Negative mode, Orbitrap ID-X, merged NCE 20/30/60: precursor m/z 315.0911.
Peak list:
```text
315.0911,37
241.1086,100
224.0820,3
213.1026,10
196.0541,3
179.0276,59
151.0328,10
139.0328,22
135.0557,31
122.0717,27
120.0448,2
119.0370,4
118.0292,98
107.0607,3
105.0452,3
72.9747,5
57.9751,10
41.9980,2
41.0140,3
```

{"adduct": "[M-H]-", "formula": "C15H16N4O2S", "precursor_ion": "C15H15N4O2S-", "fragments": "179.0276 C8H7N2OS-, 151.0328 C7H7N2S-, 139.0328 C6H7N2S-, 135.0557 C7H7N2O-, 118.0292 C7H4NO-", "groups": "amide, phenol, thioether, benzene ring, pyrimidine", "smiles": "c1(C=NNC(=O)CSc2nc(C)cc(C)n2)cccc(O)c1"}
